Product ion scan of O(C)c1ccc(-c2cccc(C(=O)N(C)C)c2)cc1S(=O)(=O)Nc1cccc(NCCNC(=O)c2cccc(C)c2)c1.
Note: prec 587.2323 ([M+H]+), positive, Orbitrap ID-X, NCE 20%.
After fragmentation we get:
134.0838;3 = C8H10N2+, 162.0911;100 = C10H12NO+, 269.1519;8, 587.2300;3 = C32H35N4O5S+
